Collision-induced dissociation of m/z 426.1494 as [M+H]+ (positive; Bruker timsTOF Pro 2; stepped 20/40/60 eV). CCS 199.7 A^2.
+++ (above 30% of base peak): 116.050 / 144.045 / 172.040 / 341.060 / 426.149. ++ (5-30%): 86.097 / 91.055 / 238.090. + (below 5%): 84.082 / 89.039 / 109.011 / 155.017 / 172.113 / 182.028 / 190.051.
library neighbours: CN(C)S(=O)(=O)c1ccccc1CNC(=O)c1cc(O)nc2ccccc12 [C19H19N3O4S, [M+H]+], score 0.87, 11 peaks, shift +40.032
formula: C22H23N3O4S
fragments: 341.060 C17H13N2O4S+; 172.040 C10H6NO2+; 144.045 C9H6NO+; 116.050 C8H6N+; 86.097 C5H12N+
neutral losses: C5H11N (piperidine) to 341.060
name: 2-hydroxy-N-{[2-(piperidine-1-sulfonyl)phenyl]methyl}quinoline-4-carboxamide
smiles: O=S(=O)(c1ccccc1CNC(=O)c1cc(O)nc2ccccc12)N1CCCCC1
